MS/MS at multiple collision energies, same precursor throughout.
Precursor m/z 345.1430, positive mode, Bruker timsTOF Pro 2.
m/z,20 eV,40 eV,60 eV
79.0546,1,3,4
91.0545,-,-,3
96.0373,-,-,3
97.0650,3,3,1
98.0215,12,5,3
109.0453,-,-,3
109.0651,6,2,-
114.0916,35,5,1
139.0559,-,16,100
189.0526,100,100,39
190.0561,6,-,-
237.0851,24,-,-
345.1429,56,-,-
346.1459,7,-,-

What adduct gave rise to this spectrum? [M+H]+. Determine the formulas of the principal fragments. 237.0851 C9H12F3N2O2+, 189.0526 C9H8F3O+, 114.0916 C6H12NO+, 98.0215 C2H3F3N+. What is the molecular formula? C16H19F3N2O3. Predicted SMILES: COc1ccc(C(NC(=O)NC2CC3CCC2O3)C(F)(F)F)cc1.
